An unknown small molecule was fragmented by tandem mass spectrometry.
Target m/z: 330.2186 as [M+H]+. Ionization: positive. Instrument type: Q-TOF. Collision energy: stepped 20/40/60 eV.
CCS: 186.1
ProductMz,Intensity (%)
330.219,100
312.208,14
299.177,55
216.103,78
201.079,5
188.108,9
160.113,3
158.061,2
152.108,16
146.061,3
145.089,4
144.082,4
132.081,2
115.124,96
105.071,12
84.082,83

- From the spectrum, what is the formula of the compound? C19H27N3O2
- Which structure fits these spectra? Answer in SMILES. CNCC1CCCN1C(=O)C1CCN(c2ccc(C)c(C)c2)C1=O
